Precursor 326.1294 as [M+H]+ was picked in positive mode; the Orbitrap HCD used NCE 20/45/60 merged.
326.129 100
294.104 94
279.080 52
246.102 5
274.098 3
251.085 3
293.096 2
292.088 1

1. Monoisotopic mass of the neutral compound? 325.1227
2. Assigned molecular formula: C18H16FN3O2
3. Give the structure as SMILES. c1cc(C)nc2ncc(C(=O)OC)c(Nc3cc(F)ccc3C)c12
